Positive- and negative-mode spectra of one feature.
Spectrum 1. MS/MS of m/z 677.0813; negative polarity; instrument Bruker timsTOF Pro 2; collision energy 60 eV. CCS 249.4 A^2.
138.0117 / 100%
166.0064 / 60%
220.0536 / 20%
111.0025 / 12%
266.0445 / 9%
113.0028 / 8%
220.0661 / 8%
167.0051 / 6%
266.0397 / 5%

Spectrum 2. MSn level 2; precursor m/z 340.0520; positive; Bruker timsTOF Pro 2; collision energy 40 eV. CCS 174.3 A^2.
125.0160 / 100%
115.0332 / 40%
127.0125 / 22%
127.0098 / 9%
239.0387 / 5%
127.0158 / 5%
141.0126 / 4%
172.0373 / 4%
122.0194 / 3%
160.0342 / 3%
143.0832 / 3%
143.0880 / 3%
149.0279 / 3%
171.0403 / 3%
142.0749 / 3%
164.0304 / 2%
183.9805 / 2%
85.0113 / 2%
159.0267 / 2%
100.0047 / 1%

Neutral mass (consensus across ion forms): 339.0443 from 677.0813 as [2M-H]-; 339.0447 from 340.0520 as [M+H]+
{"formula": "C14H14ClN3O3S", "fragments": "from the [M+H]+ precursor, 141.0126 C5H5N2OS+, 125.0160 C7H6Cl+, 115.0332 C4H7N2S+", "smiles": "O=C(O)CN(Cc1ccc(Cl)cc1)C(=O)c1snnc1CC", "name": "2-{N-[(4-chlorophenyl)methyl]-1-(4-ethyl-1,2,3-thiadiazol-5-yl)formamido}acetic acid"}
